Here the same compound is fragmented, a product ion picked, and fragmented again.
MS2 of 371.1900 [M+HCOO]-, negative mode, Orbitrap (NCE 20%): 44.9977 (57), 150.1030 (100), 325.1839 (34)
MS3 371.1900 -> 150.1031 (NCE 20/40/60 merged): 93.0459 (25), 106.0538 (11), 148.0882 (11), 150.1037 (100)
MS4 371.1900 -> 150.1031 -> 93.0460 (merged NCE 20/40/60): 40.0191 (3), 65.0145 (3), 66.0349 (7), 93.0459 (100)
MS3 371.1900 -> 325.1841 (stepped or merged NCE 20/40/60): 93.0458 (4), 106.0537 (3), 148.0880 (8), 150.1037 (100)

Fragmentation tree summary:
C17H25F2N4O3- -(C9H13F2NO3)-> C8H12N3- -(C3H7N)-> C5H5N2-
C17H25F2N4O3- -(CH2O2)-> C16H23F2N4O-
Q: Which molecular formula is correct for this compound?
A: C16H24F2N4O
Q: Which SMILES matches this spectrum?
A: O=C(NCC1CCCCC1(F)F)N1CCC(c2cnc[nH]2)CC1
